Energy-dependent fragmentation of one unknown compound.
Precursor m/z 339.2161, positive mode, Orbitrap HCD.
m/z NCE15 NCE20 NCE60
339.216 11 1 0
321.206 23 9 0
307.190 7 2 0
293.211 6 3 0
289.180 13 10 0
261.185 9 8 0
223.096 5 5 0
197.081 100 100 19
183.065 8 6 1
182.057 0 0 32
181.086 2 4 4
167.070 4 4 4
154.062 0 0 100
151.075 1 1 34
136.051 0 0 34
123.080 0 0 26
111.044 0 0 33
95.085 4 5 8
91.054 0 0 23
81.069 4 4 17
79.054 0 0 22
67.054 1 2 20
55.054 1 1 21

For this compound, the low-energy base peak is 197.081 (C10H13O4+) and the high-energy base peak is 154.062 (C8H10O3+).
1. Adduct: [M+H]+
2. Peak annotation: 321.206 C19H29O4+, 289.180 C18H25O3+, 197.081 C10H13O4+, 182.057 C9H10O4+, 154.062 C8H10O3+, 151.075 C9H11O2+, 136.051 C8H8O2+, 123.080 C8H11O+
3. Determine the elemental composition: C19H30O5
4. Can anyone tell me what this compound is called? idebenone
5. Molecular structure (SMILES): COC1=C(OC)C(=O)C(CCCCCCCCCCO)=C(C)C1=O
